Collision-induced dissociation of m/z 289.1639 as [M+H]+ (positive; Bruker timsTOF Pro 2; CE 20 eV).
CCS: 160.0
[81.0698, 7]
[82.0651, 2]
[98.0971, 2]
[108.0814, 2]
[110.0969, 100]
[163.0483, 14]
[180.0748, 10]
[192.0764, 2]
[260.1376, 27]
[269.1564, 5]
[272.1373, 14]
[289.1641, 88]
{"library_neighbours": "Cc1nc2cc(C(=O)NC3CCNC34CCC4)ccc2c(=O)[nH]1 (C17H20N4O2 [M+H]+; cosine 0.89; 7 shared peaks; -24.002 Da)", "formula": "C13H19F3N4", "smiles": "Cn1nc(C(F)(F)F)cc1CNC12CCCC1NCC2"}
